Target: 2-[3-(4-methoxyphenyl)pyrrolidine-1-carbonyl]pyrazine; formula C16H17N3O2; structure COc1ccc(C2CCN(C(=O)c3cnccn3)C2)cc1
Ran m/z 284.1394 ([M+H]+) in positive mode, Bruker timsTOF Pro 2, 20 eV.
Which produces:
strong (>30%): 161.0966 [C11H13O+] 176.0823 [C9H10N3O+]
medium (5-30%): 107.0246 [C5H3N2O+] 136.0510 [C6H6N3O+] 284.1401 [C16H18N3O2+]
weak (<5%): 79.0298 [C4H3N2+] 91.0548 [C7H7+] 119.0496 [C8H7O+] 121.0652 [C8H9O+] 124.0510 [C5H6N3O+] 146.0733
CCS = 168.2
